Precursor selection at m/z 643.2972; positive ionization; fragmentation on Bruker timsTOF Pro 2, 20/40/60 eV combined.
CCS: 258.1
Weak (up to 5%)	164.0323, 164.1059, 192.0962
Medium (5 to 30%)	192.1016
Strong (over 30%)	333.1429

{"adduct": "[2M+Na]+", "formula": "C15H22N2O5", "precursor_ion": "C30H44N4NaO10+", "fragments": "333.1429 C15H22N2NaO5+, 192.1016 C11H14NO2+", "groups": "carboxylic acid, amide", "smiles": "CCOC1CC(NC(=O)c2oc(C)nc2C)(C(=O)O)C1(C)C", "name": "1-(2,4-dimethyl-1,3-oxazole-5-amido)-3-ethoxy-2,2-dimethylcyclobutane-1-carboxylic acid"}
